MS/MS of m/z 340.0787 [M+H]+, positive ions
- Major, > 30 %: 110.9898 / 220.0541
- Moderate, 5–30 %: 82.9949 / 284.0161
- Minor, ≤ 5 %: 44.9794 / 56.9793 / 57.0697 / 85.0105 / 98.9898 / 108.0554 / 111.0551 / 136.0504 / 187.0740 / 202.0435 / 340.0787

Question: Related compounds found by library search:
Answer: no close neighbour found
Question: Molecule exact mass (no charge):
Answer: 339.0711
Question: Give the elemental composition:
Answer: C14H17N3O3S2
Question: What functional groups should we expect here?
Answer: amide, sulfone, thiophene, pyrazole
Question: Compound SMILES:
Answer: CC(C)(C)n1nc2c(c1NC(=O)c1cccs1)CS(=O)(=O)C2
Question: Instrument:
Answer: Orbitrap ID-X, MSn scans merged into one pseudo-MS2
Question: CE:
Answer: merged NCE 15/20/40/60
